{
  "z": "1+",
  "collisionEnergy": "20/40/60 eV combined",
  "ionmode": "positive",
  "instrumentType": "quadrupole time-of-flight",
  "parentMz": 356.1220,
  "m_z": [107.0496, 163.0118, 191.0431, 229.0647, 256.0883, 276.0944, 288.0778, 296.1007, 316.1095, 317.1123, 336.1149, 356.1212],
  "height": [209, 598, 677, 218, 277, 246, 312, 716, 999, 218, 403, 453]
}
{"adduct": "[M+H]+", "neutral_mass": "355.1144", "precursor_ion": "C16H17F3N3O3+", "fragments": "336.1149 C16H16F2N3O3+, 316.1095 C16H15FN3O3+, 296.1007 C14H13F3N3O+, 288.0778 C14H11FN3O3+, 276.0944 C14H12F2N3O+, 256.0883 C14H11FN3O+, 191.0431 C7H6F3N2O+, 163.0118 C5H2F3N2O+", "neutral_losses": "FH (hydrogen fluoride) to 336.1149, C2H4O2 (acetic acid) to 296.1007", "formula": "C16H16F3N3O3", "rdbe": "9", "groups": "carboxylic acid, amide, benzene ring, pyrazole, trifluoromethyl", "smiles": "CCn1ncc(C(=O)Nc2ccc(CCC(=O)O)cc2)c1C(F)(F)F"}
